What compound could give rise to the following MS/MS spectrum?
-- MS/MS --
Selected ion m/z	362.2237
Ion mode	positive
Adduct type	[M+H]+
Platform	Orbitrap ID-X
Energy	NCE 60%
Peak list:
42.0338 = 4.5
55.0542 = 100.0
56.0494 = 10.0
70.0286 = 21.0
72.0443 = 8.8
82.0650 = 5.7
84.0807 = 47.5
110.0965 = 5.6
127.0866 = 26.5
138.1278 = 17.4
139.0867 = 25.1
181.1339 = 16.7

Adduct [M+H]+ -> M = 362.2237 - 1.0073 = 361.2164 Da
Of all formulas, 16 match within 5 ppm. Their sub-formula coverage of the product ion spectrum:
C20H28FN3O2 -0.4 ppm, 100%
C23H27N3O +2.8 ppm, 100%
C17H29F2N3O3 -3.5 ppm, 100%
Peak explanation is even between C20H28FN3O2 and C23H27N3O. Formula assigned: C20H28FN3O2 (-0.4 ppm, RDBE 8).
Annotated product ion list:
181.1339 C10H17N2O+, loss of C10H12FNO
139.0867 C7H11N2O+, loss of C13H18FNO
138.1278 C9H16N+, loss of C11H13FN2O2
127.0866 C6H11N2O+, loss of C14H18FNO
84.0807 C5H10N+, loss of C15H19FN2O2; tetrahydropyridinium (piperidine type)
70.0286 C3H4NO+, loss of C17H25FN2O
55.0542 C4H7+, loss of C16H22FN3O2
Substructures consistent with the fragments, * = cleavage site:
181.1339 *C(=O)NC1CCN(CC2CC2)CC1
139.0867 *CN1CCC(NC(*)=O)CC1
138.1278 *C1CCN(CC2CC2)CC1
127.0866 *C(=O)NC1CCN(*)CC1
Spectrum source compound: O=C(NC1CCN(CC2CC2)CC1)N1CCOC(c2cccc(F)c2)C1, C20H28FN3O2.
The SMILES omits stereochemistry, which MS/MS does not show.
